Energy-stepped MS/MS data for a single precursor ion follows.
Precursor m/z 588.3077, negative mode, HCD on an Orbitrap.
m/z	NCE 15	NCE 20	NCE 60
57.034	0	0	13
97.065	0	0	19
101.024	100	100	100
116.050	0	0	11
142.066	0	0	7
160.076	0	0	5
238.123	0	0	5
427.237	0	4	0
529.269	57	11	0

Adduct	[M-H]-
Fragments	529.269 C32H37N2O5-, 116.050 C8H6N-, 97.065 C6H9O-
Formula	C34H43N3O6
Smiles	C1(C)=C(C)C2C(Cc3c[nH]c4ccccc34)NC(=O)C23C(=O)CC(NC(C)=O)C(O)C(O)C(C)=CC(C)CC=CC3C1O
